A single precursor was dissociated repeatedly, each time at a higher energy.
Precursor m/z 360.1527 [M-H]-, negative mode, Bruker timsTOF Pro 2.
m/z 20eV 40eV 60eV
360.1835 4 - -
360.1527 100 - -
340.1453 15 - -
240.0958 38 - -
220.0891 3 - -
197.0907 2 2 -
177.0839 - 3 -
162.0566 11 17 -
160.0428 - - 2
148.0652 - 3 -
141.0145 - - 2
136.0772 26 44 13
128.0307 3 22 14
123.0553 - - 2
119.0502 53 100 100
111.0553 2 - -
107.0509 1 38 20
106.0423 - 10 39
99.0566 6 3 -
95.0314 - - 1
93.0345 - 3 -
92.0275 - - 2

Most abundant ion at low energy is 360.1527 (C19H20F2N3O2-); at high energy it is 119.0502 (C8H7O-).
fragments: 340.1453 C19H19FN3O2-; 240.0958 C11H12F2N3O-; 162.0566 C9H8NO2-; 136.0772 C8H10NO-; 128.0307 C6H4F2N-; 119.0502 C8H7O-
formula: C19H21F2N3O2
smiles: O=C(NCCc1cccc(O)c1)NC1CCN(c2c(F)cccc2F)C1
